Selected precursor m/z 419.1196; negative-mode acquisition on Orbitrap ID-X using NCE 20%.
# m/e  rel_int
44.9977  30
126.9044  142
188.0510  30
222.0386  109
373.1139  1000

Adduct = [M+HCOO]-
Formula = C18H19FN4O2S
Fragments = 373.1139 C18H18FN4O2S-
Smiles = CCc1nn(C)cc1NC(=O)Cn1c(-c2ccc(F)cc2)c(C)sc1=O
